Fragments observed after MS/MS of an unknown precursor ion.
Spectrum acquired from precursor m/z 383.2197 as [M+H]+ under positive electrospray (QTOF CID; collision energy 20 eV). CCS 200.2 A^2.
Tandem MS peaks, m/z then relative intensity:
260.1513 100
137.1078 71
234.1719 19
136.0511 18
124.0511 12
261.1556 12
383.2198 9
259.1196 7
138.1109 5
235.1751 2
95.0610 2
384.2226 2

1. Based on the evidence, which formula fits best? C20H26N6O2
2. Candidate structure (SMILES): COc1ccccc1NC(=O)c1c(C)n[nH]c1NCc1ccnn1CC(C)C
3. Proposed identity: N-(2-methoxyphenyl)-3-methyl-5-({[1-(2-methylpropyl)-1H-pyrazol-5-yl]methyl}amino)-1H-pyrazole-4-carboxamide
